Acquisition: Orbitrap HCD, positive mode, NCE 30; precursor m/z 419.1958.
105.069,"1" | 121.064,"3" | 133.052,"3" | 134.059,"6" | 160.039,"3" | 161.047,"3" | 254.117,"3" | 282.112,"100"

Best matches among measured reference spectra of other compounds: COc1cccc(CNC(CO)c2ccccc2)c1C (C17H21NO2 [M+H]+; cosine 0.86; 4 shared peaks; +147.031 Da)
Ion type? [M+H]+
Formula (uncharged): C25H26N2O4
Precursor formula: C25H27N2O4+
Note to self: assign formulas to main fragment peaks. 282.112 C17H16NO3+; 134.059 C8H8NO+; 121.064 C8H9O+
Write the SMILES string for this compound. CCOc1ccccc1NC(=O)c1cccc(NC(=O)COc2c(C)cccc2C)c1
